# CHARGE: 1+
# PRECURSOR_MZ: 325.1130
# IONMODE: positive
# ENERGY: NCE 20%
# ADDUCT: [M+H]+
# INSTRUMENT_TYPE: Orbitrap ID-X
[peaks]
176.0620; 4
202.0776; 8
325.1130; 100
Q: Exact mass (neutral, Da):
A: 324.1056
Q: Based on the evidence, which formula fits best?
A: C14H17FN4O2S
Q: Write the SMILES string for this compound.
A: CN(CC1CN(c2ncnc3cc(F)ccc23)C1)S(C)(=O)=O
